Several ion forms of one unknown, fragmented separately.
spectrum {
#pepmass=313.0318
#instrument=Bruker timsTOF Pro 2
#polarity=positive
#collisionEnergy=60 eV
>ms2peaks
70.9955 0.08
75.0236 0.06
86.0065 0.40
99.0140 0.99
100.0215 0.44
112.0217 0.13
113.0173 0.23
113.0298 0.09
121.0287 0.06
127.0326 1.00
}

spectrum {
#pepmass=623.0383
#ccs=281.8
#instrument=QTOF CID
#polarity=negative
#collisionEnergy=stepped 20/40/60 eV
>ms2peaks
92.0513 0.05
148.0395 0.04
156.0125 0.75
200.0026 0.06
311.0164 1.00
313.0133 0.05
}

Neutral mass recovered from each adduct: 312.0245 from 313.0318 as [M+H]+, 312.0228 from 623.0383 as [2M-H]-.
1. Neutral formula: C12H12N2O4S2
2. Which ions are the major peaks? from the [2M-H]- precursor, 311.0164 C12H11N2O4S2-, 200.0026 C7H6NO4S-, 156.0125 C6H6NO2S-
3. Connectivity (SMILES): Cc1ncc(CNS(=O)(=O)c2ccc(C(=O)O)cc2)s1
